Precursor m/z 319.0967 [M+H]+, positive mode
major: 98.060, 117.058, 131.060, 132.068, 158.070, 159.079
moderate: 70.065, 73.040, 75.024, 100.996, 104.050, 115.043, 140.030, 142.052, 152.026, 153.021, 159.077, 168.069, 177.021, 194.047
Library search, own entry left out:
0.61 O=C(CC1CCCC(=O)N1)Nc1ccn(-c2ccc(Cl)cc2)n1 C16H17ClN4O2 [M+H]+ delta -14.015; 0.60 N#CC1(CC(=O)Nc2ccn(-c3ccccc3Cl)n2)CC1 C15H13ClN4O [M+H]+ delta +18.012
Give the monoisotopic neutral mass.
318.0884
From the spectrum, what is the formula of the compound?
C15H15ClN4O2
Fragmentation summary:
177.021 C9H6ClN2+; 158.070 C9H8N3+; 142.052 C9H6N2+; 98.060 C5H8NO+; 70.065 C4H8N+
Which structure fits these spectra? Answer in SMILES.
O=C1CCCC(C(=O)Nc2ccn(-c3ccccc3Cl)n2)N1
Proper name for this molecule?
(2R)-N-[1-(2-chlorophenyl)-1H-pyrazol-3-yl]-6-oxopiperidine-2-carboxamide
Which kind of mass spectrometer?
Bruker timsTOF Pro 2
CE:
60 eV
CCS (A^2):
174.5
